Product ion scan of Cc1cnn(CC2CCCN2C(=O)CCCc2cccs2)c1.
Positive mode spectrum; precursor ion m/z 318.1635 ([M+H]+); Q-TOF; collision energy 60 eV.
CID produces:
strong (>30%): 84.0821 [C5H10N+] 97.0117 [C5H5S+] 138.0922 [C8H12NO+]
medium (5-30%): 91.0553 111.0272 [C6H7S+] 125.0431 [C7H9S+] 135.0269 [C8H7S+]
weak (<5%): 77.0399 82.0663 [C5H8N+] 85.0116 [C4H5S+] 153.0378 [C8H9OS+] 236.1109 [C13H18NOS+]
